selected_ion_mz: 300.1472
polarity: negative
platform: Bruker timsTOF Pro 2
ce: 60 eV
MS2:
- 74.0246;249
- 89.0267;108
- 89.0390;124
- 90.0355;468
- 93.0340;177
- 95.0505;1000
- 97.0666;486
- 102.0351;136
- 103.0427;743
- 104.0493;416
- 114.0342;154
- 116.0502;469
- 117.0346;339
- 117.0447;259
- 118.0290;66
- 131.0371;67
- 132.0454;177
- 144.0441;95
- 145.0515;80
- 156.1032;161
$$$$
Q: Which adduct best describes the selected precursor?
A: [M-H]-
Q: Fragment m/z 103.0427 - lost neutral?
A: C8H13N4O2
Q: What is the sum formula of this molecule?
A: C15H19N5O2
Q: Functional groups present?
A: amide, benzene ring
Q: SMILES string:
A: O=C(COC1CCCCC1)Nc1cccc(-c2nnn[nH]2)c1
Q: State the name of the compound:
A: 2-(cyclohexyloxy)-N-[3-(1H-1,2,3,4-tetrazol-5-yl)phenyl]acetamide
